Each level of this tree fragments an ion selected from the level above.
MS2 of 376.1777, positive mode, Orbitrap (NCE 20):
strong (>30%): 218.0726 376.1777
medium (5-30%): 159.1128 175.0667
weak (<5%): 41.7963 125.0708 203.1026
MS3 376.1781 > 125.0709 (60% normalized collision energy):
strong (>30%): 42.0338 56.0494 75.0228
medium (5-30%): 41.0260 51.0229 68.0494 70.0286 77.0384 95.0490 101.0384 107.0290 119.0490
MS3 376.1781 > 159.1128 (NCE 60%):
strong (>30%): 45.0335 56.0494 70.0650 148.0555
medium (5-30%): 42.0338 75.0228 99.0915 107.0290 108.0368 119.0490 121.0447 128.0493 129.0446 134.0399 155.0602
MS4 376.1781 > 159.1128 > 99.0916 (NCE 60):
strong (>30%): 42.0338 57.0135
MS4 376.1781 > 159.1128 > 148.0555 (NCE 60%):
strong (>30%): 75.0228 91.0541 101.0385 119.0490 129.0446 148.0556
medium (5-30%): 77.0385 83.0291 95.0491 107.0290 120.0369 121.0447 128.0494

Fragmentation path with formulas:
C18H23FN5O3+ -(C12H14FN3O2)-> C6H9N2O+
C18H23FN5O3+ -(C11H8FN3O)-> C7H15N2O2+ -(C2H4O2)-> C5H11N2+
Question: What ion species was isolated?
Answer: [M+H]+
Question: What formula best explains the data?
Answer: C18H22FN5O3
Question: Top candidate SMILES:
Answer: COCC(=O)N1CCN(C(=O)NCc2ccc(-n3ccnc3)c(F)c2)CC1
Question: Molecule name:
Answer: N-{[3-fluoro-4-(1H-imidazol-1-yl)phenyl]methyl}-4-(2-methoxyacetyl)piperazine-1-carboxamide
